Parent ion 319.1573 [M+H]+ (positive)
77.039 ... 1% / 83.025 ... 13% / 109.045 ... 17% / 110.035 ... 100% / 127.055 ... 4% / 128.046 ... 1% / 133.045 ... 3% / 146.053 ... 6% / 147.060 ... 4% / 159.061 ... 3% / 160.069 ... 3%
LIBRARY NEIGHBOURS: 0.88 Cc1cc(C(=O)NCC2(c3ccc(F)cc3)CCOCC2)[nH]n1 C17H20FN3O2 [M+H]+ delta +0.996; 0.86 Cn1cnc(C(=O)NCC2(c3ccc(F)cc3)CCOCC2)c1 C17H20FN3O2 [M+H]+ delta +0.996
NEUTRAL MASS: 318.1492
FORMULA: C16H19FN4O2
GROUPS: amide, alcohol, benzene ring, piperidine, aryl fluoride
NAME: 4-[(3-fluorophenyl)methyl]-1-(1-methyl-1H-1,2,4-triazole-3-carbonyl)piperidin-4-ol
SMILES: OC1(Cc2cccc(F)c2)CCN(C(=O)c2ncn(C)n2)CC1
INSTRUMENT: Bruker timsTOF Pro 2
COLLISION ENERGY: 60 eV
CCS: 175.2
